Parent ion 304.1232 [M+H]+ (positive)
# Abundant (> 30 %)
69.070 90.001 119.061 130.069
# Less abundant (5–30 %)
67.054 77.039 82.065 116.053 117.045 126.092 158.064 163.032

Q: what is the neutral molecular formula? C14H17N5OS. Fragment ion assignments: 158.064 C7H12NOS+; 130.069 C6H12NS+; 126.092 C7H12NO+; 116.053 C5H10NS+; 90.001 C2H4NOS+; 82.065 C5H8N+; 69.070 C5H9+; 67.054 C5H7+. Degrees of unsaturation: 9. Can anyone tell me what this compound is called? N-cyclopentyl-2-[(1-phenyl-1H-1,2,3,4-tetrazol-5-yl)sulfanyl]acetamide. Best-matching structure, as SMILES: n1nnn(-c2ccccc2)c1SCC(=O)NC1CCCC1. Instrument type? Bruker timsTOF Pro 2. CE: 40 eV. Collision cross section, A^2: 173.2.
